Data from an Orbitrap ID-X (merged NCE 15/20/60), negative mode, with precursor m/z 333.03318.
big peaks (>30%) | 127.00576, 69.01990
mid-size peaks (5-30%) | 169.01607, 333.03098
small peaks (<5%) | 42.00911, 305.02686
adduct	[M-H]-
neutral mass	334.0404
candidate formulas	C13H11ClN6OS (+0.3 ppm), C11H4F6N6 (+0.9 ppm), C20H11ClO3 (+2.3 ppm), C11H15N2O6PS (+4.8 ppm); 57 CHNOPSFCl formulas within 5 ppm
formula	C13H11ClN6OS
precursor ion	C13H10ClN6OS-
smiles	O=C(CC(c1ccsc1)n1cnnn1)Nc1ccc(Cl)cn1
